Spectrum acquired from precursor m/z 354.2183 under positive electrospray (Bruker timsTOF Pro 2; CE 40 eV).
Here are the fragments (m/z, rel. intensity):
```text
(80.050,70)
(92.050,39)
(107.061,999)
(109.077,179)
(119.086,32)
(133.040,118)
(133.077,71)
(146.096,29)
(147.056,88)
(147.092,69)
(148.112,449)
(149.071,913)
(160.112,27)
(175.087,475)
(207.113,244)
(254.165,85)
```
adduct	[M+H]+
formula	C21H27N3O2
smiles	n1cccc(CN2CCc3ccccc3CC2)c1NC(=O)CC(C)OC
